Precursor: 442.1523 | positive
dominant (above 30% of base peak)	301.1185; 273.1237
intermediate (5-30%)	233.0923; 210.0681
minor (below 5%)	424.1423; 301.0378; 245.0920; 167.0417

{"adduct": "[M+H]+", "formula": "C23H24ClN3O4", "fragments": "301.1185 C16H17N2O4+; 273.1237 C15H17N2O3+; 233.0923 C12H13N2O3+; 210.0681 C11H13ClNO+", "groups": "amide, methoxy, benzene ring, aryl chloride", "smiles": "c1(-c2ccc(OC)c(OC)c2)ccc(=O)n(CCCC(=O)Nc2cccc(Cl)c2C)n1", "instrument": "Orbitrap ID-X", "collision_energy": "30% (normalized)"}
